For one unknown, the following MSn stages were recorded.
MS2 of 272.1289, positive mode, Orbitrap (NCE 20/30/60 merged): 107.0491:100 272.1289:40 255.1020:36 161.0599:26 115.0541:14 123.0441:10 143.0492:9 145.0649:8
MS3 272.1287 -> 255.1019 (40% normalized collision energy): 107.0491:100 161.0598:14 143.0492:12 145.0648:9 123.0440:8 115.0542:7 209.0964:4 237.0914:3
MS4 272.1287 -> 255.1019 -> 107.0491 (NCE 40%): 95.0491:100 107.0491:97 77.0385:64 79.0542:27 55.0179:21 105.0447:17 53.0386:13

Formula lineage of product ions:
C16H18NO3+ -(H3N)-> C16H15O3+ -(C9H8O2)-> C7H7O+
Adduct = [M+H]+
Formula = C16H17NO3
Class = Organoheterocyclic compounds > Isoquinolines and derivatives > Benzylisoquinolines
Smiles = C(c1ccc(O)cc1)C1NCCc2cc(O)c(O)cc21
Name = Norcoclaurine
Reported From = Gnetum parvifolium, Nelumbo nucifera, Gnetum montanum and 4 more
